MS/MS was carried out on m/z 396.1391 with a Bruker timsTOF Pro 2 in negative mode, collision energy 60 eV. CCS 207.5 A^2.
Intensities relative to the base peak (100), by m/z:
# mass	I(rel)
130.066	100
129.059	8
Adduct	[M-H]-
Formula	C21H23N3O3S
Smiles	Cc1[nH]c2ccccc2c1C(=O)NC(C)c1ccc(N2CCCS2(=O)=O)cc1
